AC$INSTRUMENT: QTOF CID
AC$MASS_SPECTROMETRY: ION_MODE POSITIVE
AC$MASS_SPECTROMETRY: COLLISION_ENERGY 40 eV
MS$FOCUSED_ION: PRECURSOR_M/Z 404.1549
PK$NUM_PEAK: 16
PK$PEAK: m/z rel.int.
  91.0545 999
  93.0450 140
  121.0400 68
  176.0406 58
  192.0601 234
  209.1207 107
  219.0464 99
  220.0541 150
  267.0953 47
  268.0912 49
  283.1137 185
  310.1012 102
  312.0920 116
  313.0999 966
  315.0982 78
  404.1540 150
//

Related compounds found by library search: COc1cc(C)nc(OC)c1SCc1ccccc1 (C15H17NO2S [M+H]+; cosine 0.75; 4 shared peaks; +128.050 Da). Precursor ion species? [M+H]+. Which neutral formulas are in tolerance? C17H16F3N9 (-1.1 ppm), C22H21N5OS (+2.3 ppm), C16H28F3NO3S2 (+3.4 ppm), C21H25NO5S (+5.7 ppm), C13H21N7O8 (+6.1 ppm); 122 CHNOPSFCl formulas within 10 ppm. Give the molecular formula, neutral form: C22H21N5OS. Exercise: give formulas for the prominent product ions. 313.0999 C15H15N5OS+, 220.0541 C10H10N3OS+, 192.0601 C9H10N3S+, 93.0450 C5H5N2+, 91.0545 C7H7+. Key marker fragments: 91.0545 = benzyl/tropylium. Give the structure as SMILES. Cc1cnc(C(=O)Nc2nc(-c3cc(C)n(Cc4ccccc4)c3C)cs2)cn1.
